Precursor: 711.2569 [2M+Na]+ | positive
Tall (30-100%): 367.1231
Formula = C19H18F2N2O2
Rdbe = 11
Instrument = Bruker timsTOF Pro 2
Collision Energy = 60 eV
Ccs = 268.6
